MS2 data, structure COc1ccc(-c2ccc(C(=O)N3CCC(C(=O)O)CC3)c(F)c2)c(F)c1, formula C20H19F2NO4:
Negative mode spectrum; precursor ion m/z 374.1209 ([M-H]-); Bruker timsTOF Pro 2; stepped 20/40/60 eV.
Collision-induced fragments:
Abundant (> 30 %): m/z 199.0559, 219.0624, 374.1205
Less abundant (5–30 %): m/z 149.0408, 184.0328, 204.0395
Low abundance (≤ 5 %): m/z 134.0171, 183.0267, 185.0410
Collision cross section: 212.3
